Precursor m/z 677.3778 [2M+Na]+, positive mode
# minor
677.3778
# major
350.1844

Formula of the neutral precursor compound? C19H25N3O2
Formula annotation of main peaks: 350.1844 C19H25N3NaO2+
Instrument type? Bruker timsTOF Pro 2
Energy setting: 20 eV
CCS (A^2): 263.8
